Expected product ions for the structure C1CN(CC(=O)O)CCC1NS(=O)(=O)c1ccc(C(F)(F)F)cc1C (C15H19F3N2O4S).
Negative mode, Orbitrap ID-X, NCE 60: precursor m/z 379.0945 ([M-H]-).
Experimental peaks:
30-100%: 159.0421 [C8H6F3-] 63.9619 [O2S-] 154.0468. 5-30%: 223.0038 64.9697 [HO2S-] 238.0152 [C8H7F3NO2S-] 174.0531 231.1294 146.9606 204.9932 167.0672 175.0368.
